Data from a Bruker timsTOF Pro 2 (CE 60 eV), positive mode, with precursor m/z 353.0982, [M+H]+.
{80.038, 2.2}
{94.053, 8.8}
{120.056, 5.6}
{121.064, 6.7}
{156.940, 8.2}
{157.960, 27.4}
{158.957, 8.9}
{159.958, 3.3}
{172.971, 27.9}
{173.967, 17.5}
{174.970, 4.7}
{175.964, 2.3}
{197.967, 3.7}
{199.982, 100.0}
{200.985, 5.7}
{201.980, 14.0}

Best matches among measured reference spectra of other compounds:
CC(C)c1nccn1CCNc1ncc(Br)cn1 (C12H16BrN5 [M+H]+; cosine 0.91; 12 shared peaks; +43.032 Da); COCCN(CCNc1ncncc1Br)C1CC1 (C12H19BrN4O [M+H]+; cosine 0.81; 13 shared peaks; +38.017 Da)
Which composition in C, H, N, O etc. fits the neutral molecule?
C15H21BrN4O
What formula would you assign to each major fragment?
199.982 C6H7BrN3+; 173.967 C4H5BrN3+; 158.957 C4H4BrN2+
Suggested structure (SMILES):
O=C1NCCN(c2ncc(Br)cn2)C1CC1CCCCC1
Annotated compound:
4-(5-bromopyrimidin-2-yl)-3-(cyclohexylmethyl)piperazin-2-one
